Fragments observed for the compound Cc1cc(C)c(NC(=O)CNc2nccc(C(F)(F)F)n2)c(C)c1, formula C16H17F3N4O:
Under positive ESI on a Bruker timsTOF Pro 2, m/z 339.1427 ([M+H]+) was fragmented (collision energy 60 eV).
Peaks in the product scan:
102.016   39
106.041   9
119.086   9
121.090   6
129.027   52
147.017   14
156.037   54
176.044   100
